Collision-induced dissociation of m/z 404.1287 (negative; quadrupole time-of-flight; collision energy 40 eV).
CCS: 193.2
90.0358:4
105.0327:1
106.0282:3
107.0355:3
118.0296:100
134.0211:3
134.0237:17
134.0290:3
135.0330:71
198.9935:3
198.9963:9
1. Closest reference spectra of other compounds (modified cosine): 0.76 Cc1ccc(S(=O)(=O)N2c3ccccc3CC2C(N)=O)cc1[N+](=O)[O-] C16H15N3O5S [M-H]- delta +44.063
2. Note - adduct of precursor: [M-H]-
3. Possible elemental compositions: C19H23N3O5S (+0.3 ppm), C19H29ClFNOS2 (-0.8 ppm), C14H18F3N7O4 (-3.1 ppm), C9H21F6N7O2S (-5.4 ppm); 144 CHNOPSFCl formulas within 10 ppm
4. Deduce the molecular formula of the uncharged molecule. C19H23N3O5S
5. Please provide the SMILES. c1cccc(N(CCN2CCOCC2)S(=O)(=O)c2ccc(C)c([N+](=O)[O-])c2)c1
